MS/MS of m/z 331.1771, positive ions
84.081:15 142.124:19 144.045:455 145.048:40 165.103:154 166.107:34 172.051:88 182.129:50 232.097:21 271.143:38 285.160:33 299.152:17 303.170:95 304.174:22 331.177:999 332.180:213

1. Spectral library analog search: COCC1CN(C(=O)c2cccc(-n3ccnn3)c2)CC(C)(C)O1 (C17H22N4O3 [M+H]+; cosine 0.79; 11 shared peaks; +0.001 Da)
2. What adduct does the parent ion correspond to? [M+H]+
3. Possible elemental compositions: C11H28Cl2N6O (-1.0 ppm), C14H23FN4O4 (-1.5 ppm), C17H22N4O3 (+1.9 ppm), C11H24F2N4O5 (-5.0 ppm), C14H26N4O3S (-8.3 ppm); 38 CHNOPSFCl formulas within 10 ppm
4. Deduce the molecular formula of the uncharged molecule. C17H22N4O3
5. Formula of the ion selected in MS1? C17H23N4O3+
6. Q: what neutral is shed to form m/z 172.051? C8H17NO2
7. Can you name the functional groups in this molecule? amide; methoxy; benzene ring; morpholine
8. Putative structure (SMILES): COCC1CN(C(=O)c2ccc(-n3ccnn3)cc2)CC(C)(C)O1
9. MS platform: Bruker timsTOF Pro 2
10. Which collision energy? 20 eV
11. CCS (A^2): 192.3
